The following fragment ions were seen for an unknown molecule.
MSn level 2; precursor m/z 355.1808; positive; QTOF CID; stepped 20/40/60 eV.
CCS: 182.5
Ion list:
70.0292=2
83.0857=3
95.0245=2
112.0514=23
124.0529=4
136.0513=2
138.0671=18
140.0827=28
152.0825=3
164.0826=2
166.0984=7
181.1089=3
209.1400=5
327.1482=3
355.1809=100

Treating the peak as [M+H]+ leaves a neutral of 355.1808 - 1.0073 = 354.1735 Da.
Taking C16H26N4O3S from the 49 candidates at 10 ppm (+2.7 ppm error, RDBE 6).
Breaking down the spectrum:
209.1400 C10H17N4O+, loss of C6H10O2S
166.0984 C8H12N3O+, loss of C8H15NO2S
140.0827 C6H10N3O+, loss of C10H17NO2S
138.0671 C6H8N3O+, loss of C10H19NO2S
83.0857 C6H11+, loss of C10H16N4O3S
Cleaved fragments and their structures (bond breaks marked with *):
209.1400 *N1CCN(c2nccc(OCC)n2)CC1
140.0827 *N(*)c1nccc(OCC)n1
138.0671 *N(*)c1nccc(OCC)n1
83.0857 *CC1CCCC1
In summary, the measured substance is CCOc1ccnc(N2CCN(S(=O)(=O)CC3CCCC3)CC2)n1, of composition C16H26N4O3S.
